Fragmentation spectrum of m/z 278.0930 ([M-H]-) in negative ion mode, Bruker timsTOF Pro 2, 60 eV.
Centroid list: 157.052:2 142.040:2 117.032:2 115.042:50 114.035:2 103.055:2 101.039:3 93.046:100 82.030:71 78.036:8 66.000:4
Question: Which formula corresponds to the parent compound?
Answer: C16H13N3O2
Question: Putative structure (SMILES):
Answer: O=C(Nc1ccncc1)c1c(-c2ccccc2)noc1C
